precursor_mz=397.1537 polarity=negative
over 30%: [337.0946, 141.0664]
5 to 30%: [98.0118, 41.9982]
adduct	[M-H]-
formula	C19H27ClN2O5
name	(S,S)-Valifenalate
smiles	COC(=O)CC(NC(=O)C(NC(=O)OC(C)C)C(C)C)c1ccc(Cl)cc1
instrument	Orbitrap ID-X
collision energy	NCE 15/20/60 merged
